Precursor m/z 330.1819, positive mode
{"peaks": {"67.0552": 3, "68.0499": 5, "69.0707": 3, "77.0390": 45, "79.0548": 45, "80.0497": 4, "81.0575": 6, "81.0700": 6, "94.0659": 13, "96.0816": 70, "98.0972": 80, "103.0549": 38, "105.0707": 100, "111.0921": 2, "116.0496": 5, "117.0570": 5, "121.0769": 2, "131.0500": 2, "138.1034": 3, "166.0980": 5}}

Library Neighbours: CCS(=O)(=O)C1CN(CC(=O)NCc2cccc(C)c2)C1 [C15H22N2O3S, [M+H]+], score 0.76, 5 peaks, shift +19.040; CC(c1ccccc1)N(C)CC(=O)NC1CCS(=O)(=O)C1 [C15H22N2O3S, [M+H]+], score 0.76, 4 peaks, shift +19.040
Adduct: [M+H]+
Candidate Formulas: C18H23N3O3 (+2.1 ppm), C12H25F2N3O5 (-4.9 ppm), C13H23F4N3O2 (+6.0 ppm), C18H23F4N (-6.2 ppm); 35 CHNOPSFCl formulas within 10 ppm
Formula: C18H23N3O3
Fragments: 105.0707 C8H9+, 98.0972 C6H12N+, 96.0816 C6H10N+
Diagnostic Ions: 77.0390 = phenyl
Smiles: n1conc1C1CCCCCN1C(=O)Cc1cccc(COC)c1
Instrument: Bruker timsTOF Pro 2
Collision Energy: 60 eV
Ccs: 179.3
